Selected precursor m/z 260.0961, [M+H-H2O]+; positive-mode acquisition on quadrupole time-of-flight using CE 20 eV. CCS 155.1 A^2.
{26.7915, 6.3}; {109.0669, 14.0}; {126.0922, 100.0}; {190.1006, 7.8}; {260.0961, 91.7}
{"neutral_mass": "277.0984", "formula": "C11H19NO5S", "fragments": "126.0922 C7H12NO+", "smiles": "O=C(O)C1CCC(NS(=O)(=O)C2CCOC2)CC1"}
